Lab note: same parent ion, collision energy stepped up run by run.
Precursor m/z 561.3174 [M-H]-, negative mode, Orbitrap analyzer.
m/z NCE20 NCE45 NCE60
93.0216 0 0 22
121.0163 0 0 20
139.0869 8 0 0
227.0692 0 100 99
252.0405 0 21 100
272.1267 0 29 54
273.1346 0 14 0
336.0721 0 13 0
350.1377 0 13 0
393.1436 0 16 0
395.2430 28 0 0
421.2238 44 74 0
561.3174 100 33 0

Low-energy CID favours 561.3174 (C31H41N6O4-), whereas high-energy CID favours 252.0405 (C13H6N3O3-).
FRAGMENTS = 421.2238 C24H29N4O3-; 393.1436 C20H19N5O4-; 273.1346 C14H17N4O2-; 252.0405 C13H6N3O3-
FORMULA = C31H42N6O4
SMILES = CCN1C(C)(C)CC(Oc2ccc(C(=O)Nc3ccc(NC(=O)Nc4cc(C(C)(C)C)on4)cc3)nc2)CC1(C)C
